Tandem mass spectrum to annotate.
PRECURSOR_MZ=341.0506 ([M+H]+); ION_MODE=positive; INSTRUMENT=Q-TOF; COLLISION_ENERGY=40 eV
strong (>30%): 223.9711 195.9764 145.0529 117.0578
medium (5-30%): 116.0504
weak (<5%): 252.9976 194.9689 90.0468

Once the [M+H]+ adduct is accounted for, M = 341.0506 - 1.0073 = 340.0433 Da.
Elemental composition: C14H17BrN2O3, +3.1 ppm, RDBE 7.
Diagnostic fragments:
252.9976 C10H10BrN2O+, loss of C4H8O2
223.9711 C9H7BrNO+, loss of C5H11NO2
195.9764 C8H7BrN+, loss of C6H11NO3
194.9689 C8H6BrN+, loss of C6H12NO3
145.0529 C9H7NO+, loss of C5H11BrNO2
117.0578 C8H7N+, loss of C6H11BrNO3
116.0504 C8H6N+, loss of C6H12BrNO3
Cleaved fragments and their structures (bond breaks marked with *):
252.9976 *CNC(=O)c1cc(Br)cnc1C1CC1
223.9711 *C(=O)c1cc(Br)cnc1C1CC1
195.9764 *c1cc(Br)cnc1C1CC1
194.9689 *c1cc(Br)cnc1C1CC1
Structure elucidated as O=C(NCC1COCCO1)c1cc(Br)cnc1C1CC1; its formula is C14H17BrN2O3.
